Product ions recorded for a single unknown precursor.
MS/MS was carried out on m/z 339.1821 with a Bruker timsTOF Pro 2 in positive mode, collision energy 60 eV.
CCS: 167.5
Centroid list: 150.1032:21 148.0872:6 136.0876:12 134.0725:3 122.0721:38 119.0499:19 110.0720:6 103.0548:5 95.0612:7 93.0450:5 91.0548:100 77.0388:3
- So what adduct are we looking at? [M+H]+
- Which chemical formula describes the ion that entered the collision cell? C19H23N4O2+
- Which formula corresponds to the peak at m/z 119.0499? C8H7O+
- For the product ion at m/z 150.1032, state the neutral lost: C11H11NO2
- Which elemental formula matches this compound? C19H22N4O2
- How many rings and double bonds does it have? 11
- Elucidated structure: Cc1ccc(N2CCCN(C(=O)C3Cc4ccccc4O3)CC2)nn1
- Library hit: 1-(2,3-dihydro-1-benzofuran-2-carbonyl)-4-(6-methylpyridazin-3-yl)-1,4-diazepane
